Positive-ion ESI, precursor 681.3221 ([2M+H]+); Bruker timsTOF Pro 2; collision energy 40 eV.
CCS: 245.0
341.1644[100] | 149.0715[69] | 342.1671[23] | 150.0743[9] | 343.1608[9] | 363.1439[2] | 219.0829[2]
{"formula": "C15H24N4O3S", "fragments": "341.1644 C15H25N4O3S+; 149.0715 C8H9N2O+", "groups": "amide, sulfonamide, piperidine, pyrazole", "smiles": "O=S(C)(=O)NCC1CCN(C(=O)c2cnn3c2CCCC3)CC1", "name": "N-[(1-{4H,5H,6H,7H-pyrazolo[1,5-a]pyridine-3-carbonyl}piperidin-4-yl)methyl]methanesulfonamide"}
